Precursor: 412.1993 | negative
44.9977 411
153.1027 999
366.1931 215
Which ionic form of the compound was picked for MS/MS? [M+HCOO]-. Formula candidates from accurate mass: C12H27ClFN9O (0.0 ppm), C20H25N5O2 (+0.7 ppm), C17H29ClF3N3 (+2.4 ppm); 19 CHNOPSFCl formulas within 5 ppm. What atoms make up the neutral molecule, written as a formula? C20H25N5O2. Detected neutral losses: CH2O2 (formic acid from the adduct) to 366.1931. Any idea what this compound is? N1-[(1-benzyl-1H-pyrazol-4-yl)methyl]-N2-cyclopropylpyrrolidine-1,2-dicarboxamide. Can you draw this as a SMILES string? O=C(NC1CC1)C1CCCN1C(=O)NCc1cnn(Cc2ccccc2)c1. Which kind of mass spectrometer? Orbitrap ID-X. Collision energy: NCE 20.
